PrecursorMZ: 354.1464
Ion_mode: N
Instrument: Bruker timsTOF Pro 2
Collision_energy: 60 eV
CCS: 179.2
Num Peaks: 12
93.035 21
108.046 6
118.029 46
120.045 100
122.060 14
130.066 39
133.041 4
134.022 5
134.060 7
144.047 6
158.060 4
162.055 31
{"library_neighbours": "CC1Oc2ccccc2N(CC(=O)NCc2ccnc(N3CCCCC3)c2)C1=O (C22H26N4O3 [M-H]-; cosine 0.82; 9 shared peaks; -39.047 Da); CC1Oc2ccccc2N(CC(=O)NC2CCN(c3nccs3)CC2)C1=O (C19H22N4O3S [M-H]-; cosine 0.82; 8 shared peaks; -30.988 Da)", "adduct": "[M-H]-", "candidate_formulas": "C19H21N3O4 (+1.3 ppm), C14H30ClN3OS2 (+5.1 ppm), C18H24F2NO2P (+6.8 ppm), C14H19F2N7O2 (-8.9 ppm); 60 CHNOPSFCl formulas within 10 ppm", "formula": "C19H21N3O4", "groups": "amide; lactam; benzene ring; pyridine", "smiles": "Cc1cc(C)c(CNC(=O)CN2C(=O)C(C)Oc3ccccc32)c(=O)[nH]1"}
